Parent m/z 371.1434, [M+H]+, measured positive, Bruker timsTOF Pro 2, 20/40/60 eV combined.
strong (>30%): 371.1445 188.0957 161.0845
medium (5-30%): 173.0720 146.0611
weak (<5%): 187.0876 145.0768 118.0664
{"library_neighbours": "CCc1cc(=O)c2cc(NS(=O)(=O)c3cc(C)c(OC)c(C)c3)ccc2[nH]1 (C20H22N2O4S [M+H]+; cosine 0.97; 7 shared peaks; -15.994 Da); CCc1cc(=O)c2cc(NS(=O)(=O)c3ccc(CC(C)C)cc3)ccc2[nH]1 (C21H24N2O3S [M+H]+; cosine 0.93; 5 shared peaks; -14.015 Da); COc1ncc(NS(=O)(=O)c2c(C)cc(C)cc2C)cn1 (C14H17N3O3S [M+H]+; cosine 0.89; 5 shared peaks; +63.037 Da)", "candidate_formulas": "C20H22N2O3S (+2.7 ppm), C12H23F5N2O3S (+3.2 ppm), C12H27ClN6OS2 (-4.1 ppm); 103 CHNOPSFCl formulas within 10 ppm", "formula": "C20H22N2O3S", "smiles": "c1(=O)cc(CC)[nH]c2ccc(NS(=O)(=O)c3cccc(C(C)C)c3)cc12"}
